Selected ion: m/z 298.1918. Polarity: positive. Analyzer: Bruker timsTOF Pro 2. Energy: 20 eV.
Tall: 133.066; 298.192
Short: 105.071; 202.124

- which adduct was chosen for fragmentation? [M+H]+
- what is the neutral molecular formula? C18H23N3O
- Formula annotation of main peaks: 202.124 C13H16NO+, 133.066 C9H9O+
- Detected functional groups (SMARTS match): amide; benzene ring; pyrrolidine; pyrazole
- Identify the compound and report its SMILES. Cc1ccc(C(=O)N2CCCC2c2c(C)n[nH]c2C)c(C)c1
